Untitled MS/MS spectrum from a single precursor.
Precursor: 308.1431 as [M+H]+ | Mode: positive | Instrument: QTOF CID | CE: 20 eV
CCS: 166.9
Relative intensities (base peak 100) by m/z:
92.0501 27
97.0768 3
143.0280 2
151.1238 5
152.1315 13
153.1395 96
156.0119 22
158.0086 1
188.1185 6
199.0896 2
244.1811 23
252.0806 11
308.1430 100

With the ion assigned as [M+H]+, the free molecule has mass 308.1431 - 1.0073 = 307.1358.
32 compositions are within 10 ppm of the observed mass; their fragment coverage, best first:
C15H21N3O2S +1.2 ppm, 99%
C12H22FN3O3S -2.5 ppm, 92%
C10H22ClN7S +4.0 ppm, 86%
C12H19F2N3O4 +4.8 ppm, 86%
Formula C15H21N3O2S matches the most product ion signal (+1.2 ppm, 7 rings plus double bonds).
Going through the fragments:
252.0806 C11H14N3O2S+, loss of butene (C4H8)
156.0119 C6H6NO2S+, loss of C9H16N2
153.1395 C9H17N2+, loss of C6H5NO2S
152.1315 C9H16N2+, loss of C6H6NO2S
151.1238 C9H15N2+, loss of C6H7NO2S
92.0501 C6H6N+, loss of C9H16N2O2S
Substructures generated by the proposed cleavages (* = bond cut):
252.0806 *n1c(S(=O)(=O)Cc2ccccn2)nc(C)c1C
156.0119 *S(=O)(=O)Cc1ccccn1
153.1395 *c1nc(C)c(C)n1CC(C)C
152.1315 *c1nc(C)c(C)n1CC(C)C
Thus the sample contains 2-({[4,5-dimethyl-1-(2-methylpropyl)-1H-imidazol-2-yl]sulfonyl}methyl)pyridine (C15H21N3O2S), drawn as Cc1nc(S(=O)(=O)Cc2ccccn2)n(CC(C)C)c1C.
